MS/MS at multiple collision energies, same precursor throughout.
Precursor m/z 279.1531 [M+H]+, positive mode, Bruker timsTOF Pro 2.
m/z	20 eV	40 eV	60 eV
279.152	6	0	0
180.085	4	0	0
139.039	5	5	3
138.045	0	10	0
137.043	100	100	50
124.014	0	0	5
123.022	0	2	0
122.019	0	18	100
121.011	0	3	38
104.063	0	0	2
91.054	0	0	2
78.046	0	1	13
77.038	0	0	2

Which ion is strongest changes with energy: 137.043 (C8H9S+) at the low end, 122.019 (C7H6S+) at the high end.
fragments	137.043 C8H9S+, 122.019 C7H6S+, 121.011 C7H5S+, 78.046 C6H6+
formula	C15H22N2OS
smiles	CSc1ccc(CN(C)CCC(=O)NC2CC2)cc1
